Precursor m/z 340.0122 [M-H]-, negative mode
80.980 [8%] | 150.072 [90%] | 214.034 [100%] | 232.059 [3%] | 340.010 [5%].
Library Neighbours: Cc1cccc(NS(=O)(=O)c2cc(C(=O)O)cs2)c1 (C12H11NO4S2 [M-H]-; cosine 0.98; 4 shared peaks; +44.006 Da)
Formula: C14H12FNO4S2
Precursor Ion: C14H11FNO4S2-
Fragments: 214.034 C9H9FNO2S-; 150.072 C9H9FN-; 80.980 C4HS-
Smiles: Fc1ccc2c(c1)N(S(=O)(=O)c1cc(C(=O)O)cs1)CCC2
Instrument: Bruker timsTOF Pro 2
Collision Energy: 20 eV
Ccs: 180.8
